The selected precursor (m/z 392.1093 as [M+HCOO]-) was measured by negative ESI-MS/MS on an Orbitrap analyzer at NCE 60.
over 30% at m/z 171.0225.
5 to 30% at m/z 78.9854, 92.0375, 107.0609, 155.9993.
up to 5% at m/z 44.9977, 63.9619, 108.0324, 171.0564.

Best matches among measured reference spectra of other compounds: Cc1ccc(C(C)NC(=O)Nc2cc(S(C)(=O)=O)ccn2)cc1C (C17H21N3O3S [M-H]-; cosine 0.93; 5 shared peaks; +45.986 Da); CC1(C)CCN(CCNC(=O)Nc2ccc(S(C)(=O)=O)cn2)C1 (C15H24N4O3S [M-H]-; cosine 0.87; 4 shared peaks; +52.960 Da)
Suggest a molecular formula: C14H19F2N3O3S
MS2 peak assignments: 107.0609 C6H7N2-, 92.0375 C5H4N2-, 78.9854 CH3O2S-
Calculate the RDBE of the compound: 6
Notes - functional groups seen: sulfone; urea; pyridine
Translate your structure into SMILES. CS(=O)(=O)c1ccnc(NC(=O)NCCC2CCC(F)(F)C2)c1
